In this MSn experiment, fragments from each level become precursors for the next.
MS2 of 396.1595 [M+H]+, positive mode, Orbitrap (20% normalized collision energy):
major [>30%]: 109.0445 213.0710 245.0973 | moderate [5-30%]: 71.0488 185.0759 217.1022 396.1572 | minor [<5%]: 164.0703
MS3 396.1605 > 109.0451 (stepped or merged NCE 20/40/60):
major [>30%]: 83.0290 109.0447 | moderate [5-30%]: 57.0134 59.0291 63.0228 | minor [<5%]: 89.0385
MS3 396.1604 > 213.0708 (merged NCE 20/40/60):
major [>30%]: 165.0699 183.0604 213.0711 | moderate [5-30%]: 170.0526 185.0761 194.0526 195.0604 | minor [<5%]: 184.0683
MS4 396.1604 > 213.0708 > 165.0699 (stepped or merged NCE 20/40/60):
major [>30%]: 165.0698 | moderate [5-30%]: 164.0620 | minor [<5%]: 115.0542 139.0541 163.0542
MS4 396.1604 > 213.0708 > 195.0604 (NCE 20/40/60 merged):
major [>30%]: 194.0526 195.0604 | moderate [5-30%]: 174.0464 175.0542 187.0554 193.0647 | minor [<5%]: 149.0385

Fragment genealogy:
C23H23FNO4+ -(C16H17NO4)-> C7H6F+
C23H23FNO4+ -(C9H13NO3)-> C14H10FO+ -(CHFO)-> C13H9+
C23H23FNO4+ -(C9H13NO3)-> C14H10FO+ -(H2O)-> C14H8F+
Assigned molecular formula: C23H22FNO4. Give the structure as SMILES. COc1cccc(CNCc2ccc(C(=O)O)cc2)c1OCc1ccccc1F.
